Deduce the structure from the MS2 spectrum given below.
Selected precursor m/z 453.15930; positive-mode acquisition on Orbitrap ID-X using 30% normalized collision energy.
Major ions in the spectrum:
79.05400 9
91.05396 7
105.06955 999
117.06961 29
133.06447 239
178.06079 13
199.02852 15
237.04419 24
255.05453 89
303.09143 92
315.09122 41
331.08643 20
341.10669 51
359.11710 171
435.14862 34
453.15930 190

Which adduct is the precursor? [M+H]+
Neutral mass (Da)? 452.1518
Annotated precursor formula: C23H25N4O4S+
Write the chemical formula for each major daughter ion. 359.11710 C17H19N4O3S+; 133.06447 C9H9O+; 105.06955 C8H9+
Annotate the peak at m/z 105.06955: C8H9+
Proposed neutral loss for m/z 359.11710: C6H6O
Neutral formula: C23H24N4O4S
double_bond_equivalents: 14
Which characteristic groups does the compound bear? alcohol; thioether; benzene ring; imidazole; pyrimidine
What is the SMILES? Cn1c(=O)[nH]c(=O)c2c1nc(SCCc1ccccc1)n2CC(O)COc1ccccc1
